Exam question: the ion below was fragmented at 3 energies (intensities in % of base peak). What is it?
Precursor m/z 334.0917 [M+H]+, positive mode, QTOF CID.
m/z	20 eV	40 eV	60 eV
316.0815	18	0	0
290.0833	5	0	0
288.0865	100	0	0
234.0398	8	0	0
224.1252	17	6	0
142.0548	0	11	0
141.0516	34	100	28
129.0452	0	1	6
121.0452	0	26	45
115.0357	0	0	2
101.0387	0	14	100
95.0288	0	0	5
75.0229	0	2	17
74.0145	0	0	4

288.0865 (C13H16F2NO2S+) is most intense at low collision energy but is overtaken by 101.0387 (C8H5+) at high collision energy.
Major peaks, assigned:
316.0815 C14H16F2NO3S+; 288.0865 C13H16F2NO2S+; 141.0516 C8H7F2+; 121.0452 C8H6F+; 101.0387 C8H5+; 75.0229 C6H3+
Formula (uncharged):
C14H17F2NO4S
Suggested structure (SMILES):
O=C(O)C1CCCN(S(=O)(=O)CCc2c(F)cccc2F)C1
